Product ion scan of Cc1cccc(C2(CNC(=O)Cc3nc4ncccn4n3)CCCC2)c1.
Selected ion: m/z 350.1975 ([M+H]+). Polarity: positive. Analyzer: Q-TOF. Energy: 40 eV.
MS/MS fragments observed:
ions = {178.0726: (15, "C7H8N5O+"), 161.0464: (55, "C7H5N4O+"), 160.0622: (10, "C7H6N5+"), 133.0514: (38, "C6H5N4+"), 131.0858: (4, "C10H11+"), 106.0403: 3, 105.0704: (100, "C8H9+"), 103.0545: (2, "C8H7+"), 81.0698: (9, "C6H9+"), 79.0541: (5, "C6H7+"), 77.0385: (4, "C6H5+")}
CCS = 187.7
